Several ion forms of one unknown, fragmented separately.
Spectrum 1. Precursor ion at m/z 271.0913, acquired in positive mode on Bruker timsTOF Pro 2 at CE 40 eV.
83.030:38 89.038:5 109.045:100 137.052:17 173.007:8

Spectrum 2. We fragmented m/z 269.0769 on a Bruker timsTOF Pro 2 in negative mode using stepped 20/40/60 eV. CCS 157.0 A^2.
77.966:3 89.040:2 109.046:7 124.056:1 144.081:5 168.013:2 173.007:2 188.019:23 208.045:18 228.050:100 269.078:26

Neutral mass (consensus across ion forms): 270.0840 from 271.0913 as [M+H]+; 270.0842 from 269.0769 as [M-H]-
1. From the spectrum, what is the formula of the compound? C12H15FN2O2S
2. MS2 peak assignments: from the [M+H]+ precursor, 173.007 C7H6FO2S+, 109.045 C7H6F+, 89.038 C7H5+
3. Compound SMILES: CCC(CC#N)NS(=O)(=O)c1c(C)cccc1F
